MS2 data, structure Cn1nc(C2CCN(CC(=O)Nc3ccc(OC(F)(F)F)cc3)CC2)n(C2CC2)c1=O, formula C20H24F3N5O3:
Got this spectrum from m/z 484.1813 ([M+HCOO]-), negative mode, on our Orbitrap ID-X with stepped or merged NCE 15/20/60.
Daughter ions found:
44.998 2
84.990 54
110.040 8
134.024 23
152.082 2
176.032 95
193.108 5
233.053 4
233.103 6
438.176 100
